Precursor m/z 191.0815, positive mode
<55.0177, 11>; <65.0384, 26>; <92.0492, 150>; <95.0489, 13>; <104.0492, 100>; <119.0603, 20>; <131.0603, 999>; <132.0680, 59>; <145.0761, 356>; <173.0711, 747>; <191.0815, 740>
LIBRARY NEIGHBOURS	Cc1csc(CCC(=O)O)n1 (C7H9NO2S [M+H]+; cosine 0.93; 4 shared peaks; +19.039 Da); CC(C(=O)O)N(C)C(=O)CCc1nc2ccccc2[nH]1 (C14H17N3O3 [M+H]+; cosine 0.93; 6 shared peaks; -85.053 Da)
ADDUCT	[M+H]+
NEUTRAL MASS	190.0742
CANDIDATE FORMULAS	C10H10N2O2 (0.0 ppm), C5H11ClN6 (+4.5 ppm)
FORMULA	C10H10N2O2
FRAGMENTS	173.0711 C10H9N2O+, 145.0761 C9H9N2+, 132.0680 C8H8N2+, 131.0603 C8H7N2+
CLASS	Organoheterocyclic compounds / Benzimidazoles
SMILES	O=C(O)CCc1nc2ccccc2[nH]1
NAME	Procodazole
INSTRUMENT	Orbitrap ID-X
COLLISION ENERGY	merged NCE 20/45/60
